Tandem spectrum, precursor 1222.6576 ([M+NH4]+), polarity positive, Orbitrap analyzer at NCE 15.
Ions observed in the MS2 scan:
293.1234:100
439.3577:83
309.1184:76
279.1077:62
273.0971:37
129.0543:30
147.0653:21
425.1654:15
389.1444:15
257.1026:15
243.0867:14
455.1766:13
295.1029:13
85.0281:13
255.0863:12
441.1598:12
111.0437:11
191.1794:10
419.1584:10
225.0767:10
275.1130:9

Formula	C59H96O25
Smiles	CC1OC(OC2C(CO)OC(OC(=O)C34CCC(C)(C)CC3C3=CCC5C6(C)CCC(OC7OCC(O)C(O)C7OC7OC(CO)C(O)C(O)C7OC7OC(C)C(O)C(O)C7O)C(C)(C)C6CCC5(C)C3(C)CC4)C(O)C2O)C(O)C(O)C1O
